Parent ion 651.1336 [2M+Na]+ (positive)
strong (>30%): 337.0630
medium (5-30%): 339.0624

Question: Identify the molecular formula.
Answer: C16H14N2O3S
Question: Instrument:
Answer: Bruker timsTOF Pro 2
Question: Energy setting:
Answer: 20 eV
Question: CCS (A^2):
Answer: 245.2
